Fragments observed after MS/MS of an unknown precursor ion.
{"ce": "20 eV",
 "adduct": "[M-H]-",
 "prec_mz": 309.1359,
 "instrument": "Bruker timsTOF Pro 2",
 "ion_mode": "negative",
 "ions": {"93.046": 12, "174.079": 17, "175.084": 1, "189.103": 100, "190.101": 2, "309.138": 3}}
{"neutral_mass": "310.1430", "precursor_ion": "C17H17N4O2-", "fragments": "189.103 C11H13N2O-; 174.079 C10H10N2O-; 93.046 C5H5N2-", "formula": "C17H18N4O2", "rdbe": "11", "groups": "methoxy, urea, benzene ring, pyridine, indole", "smiles": "COc1ccc2[nH]cc(CCNC(=O)Nc3cccnc3)c2c1"}
